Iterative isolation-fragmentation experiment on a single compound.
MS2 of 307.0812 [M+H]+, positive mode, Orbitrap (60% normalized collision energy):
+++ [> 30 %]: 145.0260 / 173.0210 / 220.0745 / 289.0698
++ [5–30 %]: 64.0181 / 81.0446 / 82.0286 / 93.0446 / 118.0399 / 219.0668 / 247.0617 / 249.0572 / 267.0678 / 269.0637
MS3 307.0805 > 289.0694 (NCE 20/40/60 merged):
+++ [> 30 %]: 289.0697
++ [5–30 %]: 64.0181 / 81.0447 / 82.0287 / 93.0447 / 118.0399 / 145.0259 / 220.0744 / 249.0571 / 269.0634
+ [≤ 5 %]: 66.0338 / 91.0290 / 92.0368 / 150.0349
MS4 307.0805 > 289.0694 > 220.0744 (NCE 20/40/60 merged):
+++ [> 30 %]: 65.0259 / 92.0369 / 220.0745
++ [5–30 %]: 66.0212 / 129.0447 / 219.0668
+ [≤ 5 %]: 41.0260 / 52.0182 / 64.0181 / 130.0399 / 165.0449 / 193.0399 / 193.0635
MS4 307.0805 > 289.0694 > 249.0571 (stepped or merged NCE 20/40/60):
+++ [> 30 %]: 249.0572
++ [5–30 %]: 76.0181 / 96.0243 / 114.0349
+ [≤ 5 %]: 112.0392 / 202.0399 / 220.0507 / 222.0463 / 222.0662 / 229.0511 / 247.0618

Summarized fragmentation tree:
C14H10F3N4O+ -(H2O)-> C14H8F3N4+ -(CF3)-> C13H8N4+
C14H10F3N4O+ -(H2O)-> C14H8F3N4+ -(F2H2)-> C14H6FN4+
{"formula": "C14H9F3N4O", "smiles": "O=C(Nc1cccn2ncnc12)c1ccccc1C(F)(F)F", "name": "N-{[1,2,4]TRIAZOLO[1,5-A]PYRIDIN-8-YL}-2-(TRIFLUOROMETHYL)BENZAMIDE"}
